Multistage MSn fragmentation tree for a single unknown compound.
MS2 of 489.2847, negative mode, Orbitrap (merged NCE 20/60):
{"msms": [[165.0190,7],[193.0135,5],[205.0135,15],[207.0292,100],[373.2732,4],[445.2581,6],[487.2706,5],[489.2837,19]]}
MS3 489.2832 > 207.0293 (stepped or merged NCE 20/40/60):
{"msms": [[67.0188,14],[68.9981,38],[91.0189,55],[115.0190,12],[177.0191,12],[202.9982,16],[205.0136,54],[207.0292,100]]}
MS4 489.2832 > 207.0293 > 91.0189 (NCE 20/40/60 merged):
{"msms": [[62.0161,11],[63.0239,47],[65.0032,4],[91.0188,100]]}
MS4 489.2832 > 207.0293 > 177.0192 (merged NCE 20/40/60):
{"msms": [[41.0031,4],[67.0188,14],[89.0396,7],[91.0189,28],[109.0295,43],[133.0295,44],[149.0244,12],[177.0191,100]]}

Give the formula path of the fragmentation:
C28H41O7- -(C18H34O2)-> C10H7O5- -(CH2O)-> C9H5O4-
Question: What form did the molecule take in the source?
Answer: [M-H]-
Question: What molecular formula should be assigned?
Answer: C28H42O7
Question: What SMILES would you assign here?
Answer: CC(C)CC(c1c(O)c(C=O)c(O)c(C=O)c1O)C1CCC(C)(O)C2CC(C(C)(C)O)CCC12C
Question: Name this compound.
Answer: Macrocarpal J
Question: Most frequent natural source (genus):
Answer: Eucalyptus
